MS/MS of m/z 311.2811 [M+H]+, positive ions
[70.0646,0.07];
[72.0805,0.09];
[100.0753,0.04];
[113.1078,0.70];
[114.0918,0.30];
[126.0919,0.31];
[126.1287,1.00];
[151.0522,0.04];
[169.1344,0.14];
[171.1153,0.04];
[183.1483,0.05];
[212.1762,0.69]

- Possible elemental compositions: C17H34N4O (+1.8 ppm), C10H31FN10 (+6.8 ppm)
- Elemental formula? C17H34N4O
- Give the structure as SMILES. CC1CCC(C)N1CCN1CCN(C(=O)C(C)(C)CN)CC1
- MS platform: Bruker timsTOF Pro 2
- Collision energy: 40 eV
- Collision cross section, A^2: 174.1
